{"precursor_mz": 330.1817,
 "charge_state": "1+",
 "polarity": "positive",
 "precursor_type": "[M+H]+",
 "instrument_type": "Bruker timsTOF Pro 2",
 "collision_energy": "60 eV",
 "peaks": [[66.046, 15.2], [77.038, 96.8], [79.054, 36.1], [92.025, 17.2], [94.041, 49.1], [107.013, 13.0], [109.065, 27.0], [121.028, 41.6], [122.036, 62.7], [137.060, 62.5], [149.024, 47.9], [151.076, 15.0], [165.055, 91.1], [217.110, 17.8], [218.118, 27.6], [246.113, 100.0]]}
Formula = C18H23N3O3
Smiles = N1(C(=O)c2ccc(OC)c(OC)c2)CCCCC1Cn1cccn1
